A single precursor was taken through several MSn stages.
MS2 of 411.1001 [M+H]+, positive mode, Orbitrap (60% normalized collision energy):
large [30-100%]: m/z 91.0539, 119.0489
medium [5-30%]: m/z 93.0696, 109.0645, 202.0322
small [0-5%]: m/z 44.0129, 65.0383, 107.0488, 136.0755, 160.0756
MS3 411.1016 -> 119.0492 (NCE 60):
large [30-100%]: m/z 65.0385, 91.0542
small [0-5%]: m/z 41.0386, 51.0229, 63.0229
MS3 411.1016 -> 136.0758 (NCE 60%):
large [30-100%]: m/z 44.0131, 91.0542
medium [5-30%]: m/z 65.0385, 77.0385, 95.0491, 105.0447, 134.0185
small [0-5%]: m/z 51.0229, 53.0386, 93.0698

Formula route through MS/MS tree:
C21H19N2O5S+ -(C13H12N2O4S)-> C8H7O+
C21H19N2O5S+ -(C13H9NO4S)-> C8H10NO+
{"formula": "C21H18N2O5S", "smiles": "COc1ccc(-c2ccc(C(=O)O)o2)c(NC(=S)NC(=O)c2ccccc2C)c1"}
